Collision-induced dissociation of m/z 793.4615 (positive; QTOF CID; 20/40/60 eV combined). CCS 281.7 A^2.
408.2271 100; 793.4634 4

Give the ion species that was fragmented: [2M+Na]+
Chemical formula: C22H31N3O3
